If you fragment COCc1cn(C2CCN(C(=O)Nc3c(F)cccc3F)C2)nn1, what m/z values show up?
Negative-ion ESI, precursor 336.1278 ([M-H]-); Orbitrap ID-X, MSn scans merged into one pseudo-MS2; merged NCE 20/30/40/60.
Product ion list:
large: 112.051 [C4H6N3O-] | medium: 52.019 [C3H2N-] 80.025 [C3H2N3-] 82.041 [C3H4N3-] 92.050 [C6H6N-] 151.031 203.062 256.088 336.126 [C15H16F2N5O2-] | small: 41.014 [CHN2-] 68.025 [C2H2N3-] 154.010 183.055 [C11H7N2O-] 223.067
